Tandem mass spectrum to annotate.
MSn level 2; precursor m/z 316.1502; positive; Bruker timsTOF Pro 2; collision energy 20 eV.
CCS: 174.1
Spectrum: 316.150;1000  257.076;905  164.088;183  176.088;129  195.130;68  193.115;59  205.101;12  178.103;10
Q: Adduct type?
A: [M+H]+
Q: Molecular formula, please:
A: C14H22FN3O2S
Q: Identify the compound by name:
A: ({[1-(4-fluorophenyl)pyrrolidin-3-yl]methyl}sulfamoyl)(propyl)amine
Q: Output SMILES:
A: CCCNS(=O)(=O)NCC1CCN(c2ccc(F)cc2)C1
